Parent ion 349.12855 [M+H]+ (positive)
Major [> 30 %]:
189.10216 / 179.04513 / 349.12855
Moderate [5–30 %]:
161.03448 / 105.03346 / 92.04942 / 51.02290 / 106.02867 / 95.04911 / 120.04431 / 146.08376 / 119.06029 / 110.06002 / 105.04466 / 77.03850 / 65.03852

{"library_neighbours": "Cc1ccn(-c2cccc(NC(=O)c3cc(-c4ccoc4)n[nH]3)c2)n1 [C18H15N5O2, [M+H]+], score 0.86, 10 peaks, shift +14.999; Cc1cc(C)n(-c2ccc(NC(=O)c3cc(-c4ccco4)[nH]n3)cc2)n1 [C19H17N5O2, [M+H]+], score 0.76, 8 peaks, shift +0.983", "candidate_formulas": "C16H20ClF3N2O (-1.0 ppm), C11H26ClN2O6P (-1.2 ppm), C13H23F3O5S (-1.6 ppm), C19H16N4O3 (-2.8 ppm); 45 CHNOPSFCl formulas within 5 ppm", "formula": "C19H16N4O3", "precursor_ion": "C19H17N4O3+", "groups": "amide; benzene ring; furan; pyrazole", "smiles": "Cc1nc(-c2cccc(NC(=O)c3cc(-c4ccco4)[nH]n3)c2)oc1C", "instrument": "Orbitrap ID-X, MSn scans merged into one pseudo-MS2", "collision_energy": "NCE 20/30/40/60 merged"}
